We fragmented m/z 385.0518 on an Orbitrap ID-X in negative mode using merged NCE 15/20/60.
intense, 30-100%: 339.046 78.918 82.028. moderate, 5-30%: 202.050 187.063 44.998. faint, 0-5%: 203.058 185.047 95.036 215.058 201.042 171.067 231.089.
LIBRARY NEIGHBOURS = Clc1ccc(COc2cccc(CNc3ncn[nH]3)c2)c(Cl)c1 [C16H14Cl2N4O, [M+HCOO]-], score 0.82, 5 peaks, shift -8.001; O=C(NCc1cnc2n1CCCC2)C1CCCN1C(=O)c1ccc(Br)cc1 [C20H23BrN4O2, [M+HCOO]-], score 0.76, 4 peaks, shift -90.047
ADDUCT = [M+HCOO]-
FORMULA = C13H17BrN4O2
PRECURSOR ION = C14H18BrN4O4-
FRAGMENTS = 339.046 C13H16BrN4O2-; 82.028 C2H2N4-; 78.918 Br-
NEUTRAL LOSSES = CH2O2 (formic acid from the adduct) to 339.046
RDBE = 7
GROUPS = benzene ring; aryl bromide
SMILES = CCOc1cc(CNc2ncn[nH]2)cc(Br)c1OCC
